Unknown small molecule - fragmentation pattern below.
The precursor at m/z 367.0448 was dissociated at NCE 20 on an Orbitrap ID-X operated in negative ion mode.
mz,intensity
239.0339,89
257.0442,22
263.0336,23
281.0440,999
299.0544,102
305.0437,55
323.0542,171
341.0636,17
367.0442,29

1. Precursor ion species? [M-H]-
2. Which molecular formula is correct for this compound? C19H12O8
3. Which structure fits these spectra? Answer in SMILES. CC(=O)Oc1cccc2c1C(=O)c1c(OC(C)=O)cc(C(=O)O)cc1C2=O
4. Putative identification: Diacerein
